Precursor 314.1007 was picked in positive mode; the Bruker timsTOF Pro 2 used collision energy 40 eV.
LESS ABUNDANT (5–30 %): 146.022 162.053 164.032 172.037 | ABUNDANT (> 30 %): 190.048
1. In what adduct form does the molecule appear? [M+H]+
2. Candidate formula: C15H14F3NO3
3. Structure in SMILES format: COc1ccc(OCCn2cc(C(F)(F)F)ccc2=O)cc1
